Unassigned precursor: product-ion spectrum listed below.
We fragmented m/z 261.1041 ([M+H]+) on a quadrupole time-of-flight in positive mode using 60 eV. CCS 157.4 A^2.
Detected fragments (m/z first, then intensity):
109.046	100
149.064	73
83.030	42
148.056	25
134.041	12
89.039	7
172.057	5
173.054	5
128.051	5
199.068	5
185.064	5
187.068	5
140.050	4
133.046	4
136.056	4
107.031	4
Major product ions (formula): 199.068 C12H8FN2+, 187.068 C11H8FN2+, 185.064 C12H8FN+, 172.057 C11H7FN+, 109.046 C7H6F+
Determine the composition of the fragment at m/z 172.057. C11H7FN+
Precursor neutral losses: C3H6O2 (C3H6O2 (methyl acetate or propionic acid)) to 187.068
Predicted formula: C14H13FN2O2
SMILES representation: Cc1ccc(F)c(-n2nc(C(=O)O)c3c2CCC3)c1
Which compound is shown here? 1-(2-fluoro-5-methylphenyl)-1H,4H,5H,6H-cyclopenta[c]pyrazole-3-carboxylic acid
